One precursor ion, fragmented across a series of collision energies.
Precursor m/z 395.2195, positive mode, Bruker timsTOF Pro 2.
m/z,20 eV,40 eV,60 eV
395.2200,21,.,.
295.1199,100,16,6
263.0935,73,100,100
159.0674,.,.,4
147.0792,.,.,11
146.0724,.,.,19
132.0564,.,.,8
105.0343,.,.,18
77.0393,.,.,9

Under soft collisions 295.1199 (C16H15N4O2+) leads; under hard collisions 263.0935 (C15H11N4O+) leads.
Q: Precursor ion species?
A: [M+H]+
Q: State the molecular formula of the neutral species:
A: C21H26N6O2
Q: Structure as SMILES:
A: COc1ccc(CN2CCN(C)CC2)cc1NC(=O)c1ccnc2c1ncn2C
Q: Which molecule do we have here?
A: N-{2-methoxy-5-[(4-methylpiperazin-1-yl)methyl]phenyl}-3-methyl-3H-imidazo[4,5-b]pyridine-7-carboxamide
